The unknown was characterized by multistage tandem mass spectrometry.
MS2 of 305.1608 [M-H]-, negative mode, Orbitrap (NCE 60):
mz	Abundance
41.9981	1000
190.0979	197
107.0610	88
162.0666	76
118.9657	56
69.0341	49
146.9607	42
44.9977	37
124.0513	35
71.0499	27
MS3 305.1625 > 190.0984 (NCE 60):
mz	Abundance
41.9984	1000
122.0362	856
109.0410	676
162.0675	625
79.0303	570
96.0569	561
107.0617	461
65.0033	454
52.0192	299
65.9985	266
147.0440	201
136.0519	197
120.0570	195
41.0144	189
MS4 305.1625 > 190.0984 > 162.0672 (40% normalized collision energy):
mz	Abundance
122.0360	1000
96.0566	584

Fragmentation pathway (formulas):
C15H21N4O3- -(C5H9NO2)-> C10H12N3O- -(C2H4)-> C8H8N3O-
Q: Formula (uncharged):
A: C15H22N4O3
Q: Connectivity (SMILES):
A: O(CC1CC1)C(=O)NC1CCCN(c2nc(C)cc(=O)[nH]2)C1
